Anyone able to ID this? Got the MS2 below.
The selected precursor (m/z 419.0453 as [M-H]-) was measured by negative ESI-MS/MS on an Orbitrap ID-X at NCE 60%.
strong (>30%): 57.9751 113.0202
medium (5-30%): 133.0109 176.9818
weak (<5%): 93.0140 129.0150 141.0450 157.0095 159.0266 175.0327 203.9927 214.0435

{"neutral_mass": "420.0526", "precursor_ion": "C18H13F2N4O2S2-", "fragments": "113.0202 C6H3F2-, 93.0140 C6H2F-, 57.9751 CNS-", "formula": "C18H14F2N4O2S2", "rdbe": "13", "groups": "sulfonamide; benzene ring; imidazole; aryl fluoride", "name": "3,5-DIFLUORO-N-({2-METHYL-6-PHENYLIMIDAZO[2,1-B][1,3,4]THIADIAZOL-5-YL}METHYL)BENZENE-1-SULFONAMIDE", "smiles": "Cc1nn2c(CNS(=O)(=O)c3cc(F)cc(F)c3)c(-c3ccccc3)nc2s1"}
